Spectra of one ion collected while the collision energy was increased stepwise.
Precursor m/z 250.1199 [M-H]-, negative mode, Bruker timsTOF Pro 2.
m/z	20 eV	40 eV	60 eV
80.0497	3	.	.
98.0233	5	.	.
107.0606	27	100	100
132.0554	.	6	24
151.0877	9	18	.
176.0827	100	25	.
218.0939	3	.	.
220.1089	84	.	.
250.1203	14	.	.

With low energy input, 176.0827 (C9H10N3O-) is the prominent product ion; with high energy input, 107.0606 (C6H7N2-) is.
Fragment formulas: 220.1089 C11H14N3O2-, 176.0827 C9H10N3O-, 151.0877 C8H11N2O-, 132.0554 C7H6N3-, 107.0606 C6H7N2-. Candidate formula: C12H17N3O3. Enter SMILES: CC1Cc2c(C(=O)NC3COC3)n[nH]c2C(C)O1.
